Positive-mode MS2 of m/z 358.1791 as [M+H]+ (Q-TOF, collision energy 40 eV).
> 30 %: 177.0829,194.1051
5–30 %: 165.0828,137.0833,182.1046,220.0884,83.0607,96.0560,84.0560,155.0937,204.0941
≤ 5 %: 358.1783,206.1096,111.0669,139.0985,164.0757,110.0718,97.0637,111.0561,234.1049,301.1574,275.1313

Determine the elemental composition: C17H20FN7O
Resolved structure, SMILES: Cc1nnc2n1CC(C(=O)NCCc1nc3ccc(F)cc3n1C)NC2
